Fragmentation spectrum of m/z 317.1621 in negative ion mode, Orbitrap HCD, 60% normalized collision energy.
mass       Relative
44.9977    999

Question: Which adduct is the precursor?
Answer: [M+HCOO]-
Question: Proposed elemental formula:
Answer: C15H20N4O
Question: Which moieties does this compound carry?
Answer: urea; benzene ring; pyrazole
Question: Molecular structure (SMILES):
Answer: Cn1cc(NC(=O)NC(C)(C)C)c(-c2ccccc2)n1
